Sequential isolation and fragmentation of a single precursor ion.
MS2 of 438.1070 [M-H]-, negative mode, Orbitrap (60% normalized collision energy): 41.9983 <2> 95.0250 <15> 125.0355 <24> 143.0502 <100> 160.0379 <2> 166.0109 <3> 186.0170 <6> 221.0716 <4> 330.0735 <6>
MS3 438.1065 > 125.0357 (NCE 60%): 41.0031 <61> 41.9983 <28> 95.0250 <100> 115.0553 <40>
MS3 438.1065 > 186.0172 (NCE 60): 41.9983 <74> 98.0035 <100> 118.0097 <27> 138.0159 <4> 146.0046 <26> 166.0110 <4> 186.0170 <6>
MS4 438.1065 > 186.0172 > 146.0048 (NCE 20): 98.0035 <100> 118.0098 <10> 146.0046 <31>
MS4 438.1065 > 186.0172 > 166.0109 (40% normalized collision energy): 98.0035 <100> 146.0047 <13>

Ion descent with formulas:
C23H15F3N3O3- -(C18H10F3NO)-> C5H5N2O2-
C23H15F3N3O3- -(C15H12N2O2)-> C8H3F3NO- -(F2H2)-> C8HFNO-
C23H15F3N3O3- -(C15H12N2O2)-> C8H3F3NO- -(FH)-> C8H2F2NO-
Question: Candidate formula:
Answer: C23H16F3N3O3
Question: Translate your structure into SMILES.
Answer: C(F)(F)(F)c1cccc(NC(=O)c2cccc3cc(Oc4cc(CO)ncn4)ccc23)c1
